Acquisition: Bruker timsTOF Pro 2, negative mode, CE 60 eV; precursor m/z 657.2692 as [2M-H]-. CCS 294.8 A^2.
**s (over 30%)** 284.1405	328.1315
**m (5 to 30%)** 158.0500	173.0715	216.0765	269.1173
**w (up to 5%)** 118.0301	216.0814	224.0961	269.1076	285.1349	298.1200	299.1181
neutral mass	329.1376
formula	C17H19N3O4
fragments	328.1315 C17H18N3O4-; 284.1405 C16H18N3O2-; 216.0765 C11H10N3O2-; 173.0715 C10H9N2O-
groups	carboxylic acid, amide, methoxy, benzene ring, pyrrolidine, pyrazole
smiles	COc1ccc(-c2cc(C(=O)N3CCC(C)(C(=O)O)C3)[nH]n2)cc1
